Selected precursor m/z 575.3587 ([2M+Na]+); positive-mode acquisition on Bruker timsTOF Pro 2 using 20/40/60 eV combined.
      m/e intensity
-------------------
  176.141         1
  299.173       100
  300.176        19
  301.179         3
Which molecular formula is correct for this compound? C16H24N2O2. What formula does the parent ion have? C32H48N4NaO4+. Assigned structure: O=C(NCc1ccoc1)N(CC1CC1)C1CCCCC1.
